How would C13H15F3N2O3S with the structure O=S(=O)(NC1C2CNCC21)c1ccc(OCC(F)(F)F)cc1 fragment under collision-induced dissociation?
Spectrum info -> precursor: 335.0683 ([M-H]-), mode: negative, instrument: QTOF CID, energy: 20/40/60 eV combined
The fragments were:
+++ over 30% at m/z 335.068.
++ 5 to 30% at m/z 92.027; 108.022; 132.059; 155.989; 175.038; 239.000; 306.042.
+ up to 5% at m/z 131.051; 181.992.
Ion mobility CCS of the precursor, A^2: 176.0
